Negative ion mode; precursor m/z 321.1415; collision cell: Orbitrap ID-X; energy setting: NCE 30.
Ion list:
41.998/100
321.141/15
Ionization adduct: [M-H]-
Which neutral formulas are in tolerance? C7H18F4N8O2 (-0.3 ppm), C17H20F2N2O2 (-1.6 ppm), C13H27N2O3PS (+2.4 ppm), C9H22ClF3N6O (-2.5 ppm), C10H20F2N8S (-3.7 ppm); 21 CHNOPSFCl formulas within 5 ppm
Neutral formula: C17H20F2N2O2
Which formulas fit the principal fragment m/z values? 41.998 CNO-
Any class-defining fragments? 41.998 = cyanate
Which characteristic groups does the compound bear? amide, benzene ring
Resolved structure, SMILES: O=C(N)c1cccc2c1CCCN2C(=O)C1CCC(F)(F)CC1
